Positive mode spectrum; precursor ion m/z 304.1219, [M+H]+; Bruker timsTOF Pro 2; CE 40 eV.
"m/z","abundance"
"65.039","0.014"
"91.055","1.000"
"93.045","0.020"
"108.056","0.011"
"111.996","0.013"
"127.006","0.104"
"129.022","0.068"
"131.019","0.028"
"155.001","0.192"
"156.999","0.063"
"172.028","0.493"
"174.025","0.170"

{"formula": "C16H18ClN3O", "fragments": "172.028 C6H7ClN3O+; 155.001 C6H4ClN2O+; 129.022 C5H6ClN2+; 127.006 C5H4ClN2+; 91.055 C7H7+", "diagnostic_ions": "91.055 = benzyl/tropylium", "smiles": "CC(CCc1ccccc1)Nc1ncc(C(N)=O)cc1Cl"}
